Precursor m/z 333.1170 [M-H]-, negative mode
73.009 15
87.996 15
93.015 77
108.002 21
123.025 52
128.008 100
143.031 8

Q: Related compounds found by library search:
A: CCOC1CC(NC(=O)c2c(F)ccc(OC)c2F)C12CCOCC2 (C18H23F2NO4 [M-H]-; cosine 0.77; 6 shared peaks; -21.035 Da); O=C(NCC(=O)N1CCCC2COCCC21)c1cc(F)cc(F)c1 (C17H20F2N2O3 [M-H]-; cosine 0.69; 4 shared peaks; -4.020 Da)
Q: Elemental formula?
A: C16H16F2N4O2
Q: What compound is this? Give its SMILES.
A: COc1cc(F)c(C(=O)Nc2cncnc2N2CCCC2)c(F)c1
Q: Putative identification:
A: 2,6-difluoro-4-methoxy-N-[4-(pyrrolidin-1-yl)pyrimidin-5-yl]benzamide
Q: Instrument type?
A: Bruker timsTOF Pro 2
Q: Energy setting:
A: 60 eV
Q: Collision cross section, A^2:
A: 179.0
